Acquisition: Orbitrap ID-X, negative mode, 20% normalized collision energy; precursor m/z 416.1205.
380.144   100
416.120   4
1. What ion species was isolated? [M+Cl]-
2. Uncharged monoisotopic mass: 381.1511
3. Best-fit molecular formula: C21H23N3O2S
4. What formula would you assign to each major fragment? 380.144 C21H22N3O2S-
5. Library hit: N-(6-ETHYL-5-OXO-5,6-DIHYDROPYRIDO[2,3-B][1,5]BENZOTHIAZEPIN-9-YL)CYCLOHEXANECARBOXAMIDE
6. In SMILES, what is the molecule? CCN1C(=O)c2cccnc2Sc2cc(NC(=O)C3CCCCC3)ccc21
